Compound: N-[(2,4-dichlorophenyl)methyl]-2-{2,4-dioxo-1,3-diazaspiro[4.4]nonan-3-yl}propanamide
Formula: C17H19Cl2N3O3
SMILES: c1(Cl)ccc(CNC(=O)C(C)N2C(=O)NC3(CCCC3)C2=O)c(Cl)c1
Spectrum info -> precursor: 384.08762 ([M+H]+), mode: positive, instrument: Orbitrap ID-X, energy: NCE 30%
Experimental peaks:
S [above 30% of base peak]	158.97618 / 181.09712
M [5-30%]	153.10213
W [below 5%]	176.00288 / 209.09213
